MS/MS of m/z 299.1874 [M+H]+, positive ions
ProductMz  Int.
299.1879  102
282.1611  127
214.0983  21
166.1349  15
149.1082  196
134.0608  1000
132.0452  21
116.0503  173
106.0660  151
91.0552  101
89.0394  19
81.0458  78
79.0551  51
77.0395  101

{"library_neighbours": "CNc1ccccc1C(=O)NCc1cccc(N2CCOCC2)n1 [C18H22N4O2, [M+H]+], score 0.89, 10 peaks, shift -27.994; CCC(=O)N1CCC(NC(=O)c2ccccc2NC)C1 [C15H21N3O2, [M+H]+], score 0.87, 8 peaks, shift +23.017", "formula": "C17H22N4O", "precursor_ion": "C17H23N4O+", "neutral_losses": "H3N (ammonia) to 282.1611", "diagnostic_ions": "77.0395 = phenyl", "groups": "amide, aniline nitrogen, benzene ring, pyrazole", "name": "N-[(1-cyclopentyl-1H-pyrazol-3-yl)methyl]-2-(methylamino)benzamide", "smiles": "CNc1ccccc1C(=O)NCc1ccn(C2CCCC2)n1", "instrument": "Bruker timsTOF Pro 2", "collision_energy": "stepped 20/40/60 eV", "ccs": "174.0"}
